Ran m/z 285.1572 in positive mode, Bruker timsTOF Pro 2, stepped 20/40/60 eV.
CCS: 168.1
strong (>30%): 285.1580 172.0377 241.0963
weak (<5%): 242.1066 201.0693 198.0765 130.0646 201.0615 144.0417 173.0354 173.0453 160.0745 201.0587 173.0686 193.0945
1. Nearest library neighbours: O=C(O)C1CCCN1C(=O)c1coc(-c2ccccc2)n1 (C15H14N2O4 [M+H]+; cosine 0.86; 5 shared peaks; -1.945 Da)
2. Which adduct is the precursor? [M+Na]+
3. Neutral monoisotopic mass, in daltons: 262.1681
4. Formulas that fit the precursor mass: C15H22N2O2 (-0.6 ppm), C8H19FN8O (+5.3 ppm), C13H27O3P (-6.9 ppm), C13H21F3N2 (+8.8 ppm), C11H18N8 (+9.7 ppm); 9 CHNOPSFCl formulas within 10 ppm
5. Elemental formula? C15H22N2O2
6. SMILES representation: Cc1cc(C)c(C(=O)N2CCCCCCC2)c(=O)[nH]1
7. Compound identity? 3-(azocane-1-carbonyl)-4,6-dimethyl-1,2-dihydropyridin-2-one
